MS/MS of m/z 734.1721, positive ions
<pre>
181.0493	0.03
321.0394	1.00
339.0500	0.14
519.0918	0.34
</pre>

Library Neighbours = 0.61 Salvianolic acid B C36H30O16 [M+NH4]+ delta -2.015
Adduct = [M+NH4]+
Neutral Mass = 716.1377
Formula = C36H28O16
Precursor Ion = C36H32NO16+
Class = Phenylpropanoids and polyketides > 2-arylbenzofuran flavonoids
Np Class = Shikimates and Phenylpropanoids; Lignans
Name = Schizotenuin A
Smiles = c1(O)cc(C=CC(=O)OC(Cc2ccc(O)c(O)c2)C(=O)O)cc2c(C(=O)OC(Cc3ccc(O)c(O)c3)C(=O)O)c(-c3ccc(O)c(O)c3)oc12
Main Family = Lamiaceae
Instrument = Orbitrap ID-X
Collision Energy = NCE 15
